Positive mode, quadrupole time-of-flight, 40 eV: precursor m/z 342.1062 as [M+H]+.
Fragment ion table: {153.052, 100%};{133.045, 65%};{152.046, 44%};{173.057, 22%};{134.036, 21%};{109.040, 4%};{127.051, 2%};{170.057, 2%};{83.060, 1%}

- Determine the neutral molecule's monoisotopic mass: 341.0987
- Composition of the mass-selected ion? C15H15F3N3O3+
- Propose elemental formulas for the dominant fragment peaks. 173.057 C9H8F3+, 153.052 C9H7F2+, 133.045 C9H6F+, 109.040 C5H5N2O+
- Any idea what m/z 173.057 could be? C9H8F3+
- Formula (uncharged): C15H14F3N3O3
- What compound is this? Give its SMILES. CC(NC(=O)c1c(C(=O)O)cnn1C)c1ccccc1C(F)(F)F
- Give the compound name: 1-methyl-5-({1-[2-(trifluoromethyl)phenyl]ethyl}carbamoyl)-1H-pyrazole-4-carboxylic acid
